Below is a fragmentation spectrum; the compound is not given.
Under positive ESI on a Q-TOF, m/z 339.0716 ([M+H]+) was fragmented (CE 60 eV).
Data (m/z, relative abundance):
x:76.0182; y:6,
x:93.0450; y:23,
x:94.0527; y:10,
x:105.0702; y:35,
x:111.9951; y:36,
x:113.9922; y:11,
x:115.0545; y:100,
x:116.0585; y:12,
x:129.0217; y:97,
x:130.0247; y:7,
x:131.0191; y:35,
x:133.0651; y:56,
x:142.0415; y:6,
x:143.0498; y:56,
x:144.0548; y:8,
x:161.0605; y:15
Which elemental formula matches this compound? C16H13ClF2N2O2
Enter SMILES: N(C(=O)C1CC1c1ccc(OC(F)F)cc1)c1ncccc1Cl
